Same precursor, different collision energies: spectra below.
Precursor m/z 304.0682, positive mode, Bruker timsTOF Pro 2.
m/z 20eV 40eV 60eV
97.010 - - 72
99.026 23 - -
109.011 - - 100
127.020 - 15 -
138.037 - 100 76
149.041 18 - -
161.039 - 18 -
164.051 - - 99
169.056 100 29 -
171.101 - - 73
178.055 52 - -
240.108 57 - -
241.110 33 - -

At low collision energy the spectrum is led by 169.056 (C8H11NOS+); at high energy, 109.011 (C6H5S+) takes over.
ADDUCT: [M+H]+
FRAGMENTS: 178.055 C6H12NO3S+; 169.056 C8H11NOS+; 138.037 C7H8NS+; 127.020 C6H7OS+; 109.011 C6H5S+; 99.026 C5H7S+; 97.010 C5H5S+
FORMULA: C12H17NO4S2
SMILES: O=S(=O)(C1CCOC1)N1CCOC(c2cccs2)C1
